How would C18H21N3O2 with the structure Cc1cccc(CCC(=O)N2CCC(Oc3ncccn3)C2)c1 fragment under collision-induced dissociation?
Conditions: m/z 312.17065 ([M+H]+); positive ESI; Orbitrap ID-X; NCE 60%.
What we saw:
70.06483 100
97.03929 12
105.06956 9
119.08523 9
